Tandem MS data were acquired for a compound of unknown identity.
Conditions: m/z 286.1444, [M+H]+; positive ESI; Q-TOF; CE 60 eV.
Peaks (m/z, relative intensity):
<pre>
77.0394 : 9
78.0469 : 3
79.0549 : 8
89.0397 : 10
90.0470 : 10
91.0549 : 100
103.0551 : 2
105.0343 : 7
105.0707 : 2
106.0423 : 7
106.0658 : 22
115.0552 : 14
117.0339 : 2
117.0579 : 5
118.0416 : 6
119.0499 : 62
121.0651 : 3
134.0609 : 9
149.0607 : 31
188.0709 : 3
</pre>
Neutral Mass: 285.1365
Precursor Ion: C17H20NO3+
Fragments: 149.0607 C9H9O2+, 134.0609 C8H8NO+, 119.0499 C8H7O+, 106.0658 C7H8N+, 91.0549 C7H7+, 90.0470 C7H6+, 89.0397 C7H5+, 77.0394 C6H5+
Diagnostic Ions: 105.0343 = benzoyl; 91.0549 = benzyl/tropylium; 77.0394 = phenyl
Formula: C17H19NO3
Rdbe: 9
Groups: ester; amide; methoxy; benzene ring
Smiles: COC(=O)c1cccc(CNC(=O)C2CC3C=CC2C3)c1
